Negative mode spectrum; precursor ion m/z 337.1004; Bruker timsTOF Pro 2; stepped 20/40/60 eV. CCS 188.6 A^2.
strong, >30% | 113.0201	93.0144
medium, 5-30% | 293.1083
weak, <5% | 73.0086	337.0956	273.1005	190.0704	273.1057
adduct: [M-H]-
formula: C16H16F2N2O4
groups: carboxylic acid; amide; benzene ring; piperazine; aryl fluoride
smiles: O=C(c1c(F)cccc1F)N1CCN(C(=O)C2(C(=O)O)CC2)CC1
